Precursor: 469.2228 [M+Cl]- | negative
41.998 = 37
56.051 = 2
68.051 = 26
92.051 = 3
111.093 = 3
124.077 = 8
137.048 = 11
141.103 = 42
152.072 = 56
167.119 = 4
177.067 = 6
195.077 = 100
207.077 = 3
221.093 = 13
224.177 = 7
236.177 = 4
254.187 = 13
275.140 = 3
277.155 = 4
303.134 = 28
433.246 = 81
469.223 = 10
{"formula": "C22H34N4O5", "neutral_losses": "ClH (hydrogen chloride) to 433.246", "smiles": "COC(=O)c1c(C)[nH]c(C(=O)N2CCC(CC(=O)NCCN3CCOCC3)CC2)c1C", "instrument": "Orbitrap ID-X, MSn scans merged into one pseudo-MS2", "collision_energy": "NCE 20/30/40/60 merged"}
